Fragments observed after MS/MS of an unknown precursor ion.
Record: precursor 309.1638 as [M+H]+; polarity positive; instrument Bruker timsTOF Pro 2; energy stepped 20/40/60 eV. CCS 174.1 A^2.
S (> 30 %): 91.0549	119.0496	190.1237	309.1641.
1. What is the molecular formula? C16H24N2O2S
2. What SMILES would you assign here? C(C)(C)(CNC(=O)c1ccc(C)cc1)N1CCS(=O)CC1
3. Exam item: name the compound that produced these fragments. 4-methyl-N-[2-methyl-2-(1-oxo-1lambda4-thiomorpholin-4-yl)propyl]benzamide
